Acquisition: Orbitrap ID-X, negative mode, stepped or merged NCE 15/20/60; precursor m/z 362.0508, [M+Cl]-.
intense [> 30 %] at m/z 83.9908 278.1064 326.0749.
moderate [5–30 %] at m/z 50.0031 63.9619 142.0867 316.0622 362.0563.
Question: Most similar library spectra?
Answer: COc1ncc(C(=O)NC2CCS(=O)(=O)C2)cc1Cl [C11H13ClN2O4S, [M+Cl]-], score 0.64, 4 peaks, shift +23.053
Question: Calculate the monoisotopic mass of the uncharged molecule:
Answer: 327.0824
Question: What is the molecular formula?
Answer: C12H17N5O2S2
Question: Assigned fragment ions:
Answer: 83.9908 C3H2NS-
Question: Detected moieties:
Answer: amide; methoxy
Question: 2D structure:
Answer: COCCc1nsc(NC(C)CNC(=O)c2ccsn2)n1
